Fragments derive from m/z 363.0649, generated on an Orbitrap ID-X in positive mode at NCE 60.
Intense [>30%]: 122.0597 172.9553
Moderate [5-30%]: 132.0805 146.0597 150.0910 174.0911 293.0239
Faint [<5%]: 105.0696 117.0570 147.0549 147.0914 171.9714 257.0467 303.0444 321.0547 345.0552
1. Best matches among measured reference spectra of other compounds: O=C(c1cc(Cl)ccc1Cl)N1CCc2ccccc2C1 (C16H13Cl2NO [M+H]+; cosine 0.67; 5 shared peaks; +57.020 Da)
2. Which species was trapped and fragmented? [M+H]+
3. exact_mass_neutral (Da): 362.0589
4. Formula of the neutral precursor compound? C18H16Cl2N2O2
5. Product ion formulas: 293.0239 C14H11Cl2N2O+, 174.0911 C11H12NO+, 172.9553 C7H3Cl2O+, 146.0597 C9H8NO+, 132.0805 C9H10N+
6. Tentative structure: CC(=O)N1CCCc2ccc(NC(=O)c3ccc(Cl)cc3Cl)cc21
